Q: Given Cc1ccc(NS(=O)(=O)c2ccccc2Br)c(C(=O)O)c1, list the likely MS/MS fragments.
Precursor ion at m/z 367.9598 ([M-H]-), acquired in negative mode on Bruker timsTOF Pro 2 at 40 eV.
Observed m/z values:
78.920:100[Br-] 105.059:26[C7H7N-] 106.067:27[C7H8N-] 179.073:7 180.083:43 244.045:12[C13H10NO2S-] 323.967:4
Collision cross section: 168.6
